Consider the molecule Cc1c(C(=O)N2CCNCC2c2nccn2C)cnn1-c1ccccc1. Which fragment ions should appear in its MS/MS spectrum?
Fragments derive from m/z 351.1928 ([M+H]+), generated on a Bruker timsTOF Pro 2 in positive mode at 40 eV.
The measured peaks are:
Strong [>30%]:
185.0714 [C11H9N2O+]
Medium [5-30%]:
83.0609 [C4H7N2+] 269.1403 [C15H17N4O+]
Weak [<5%]:
97.0766 [C5H9N2+] 228.1136 [C13H14N3O+]
Collision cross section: 190.2
